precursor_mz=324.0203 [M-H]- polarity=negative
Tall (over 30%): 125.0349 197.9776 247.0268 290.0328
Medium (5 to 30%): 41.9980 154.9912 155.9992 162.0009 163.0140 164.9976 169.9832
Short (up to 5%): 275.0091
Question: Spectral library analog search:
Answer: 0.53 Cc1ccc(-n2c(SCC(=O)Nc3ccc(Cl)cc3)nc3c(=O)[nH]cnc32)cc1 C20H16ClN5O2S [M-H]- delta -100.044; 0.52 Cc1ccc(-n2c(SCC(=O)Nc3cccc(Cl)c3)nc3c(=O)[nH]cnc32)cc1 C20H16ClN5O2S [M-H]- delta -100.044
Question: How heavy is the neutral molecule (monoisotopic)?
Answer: 325.0288
Question: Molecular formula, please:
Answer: C13H12ClN3O3S
Question: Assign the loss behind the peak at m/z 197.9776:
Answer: C5H6N2O2
Question: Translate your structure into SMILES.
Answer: O=C(CSCc1cc(=O)[nH]c(=O)[nH]1)Nc1ccc(Cl)cc1
Question: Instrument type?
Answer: Orbitrap ID-X
Question: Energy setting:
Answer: 30% (normalized)
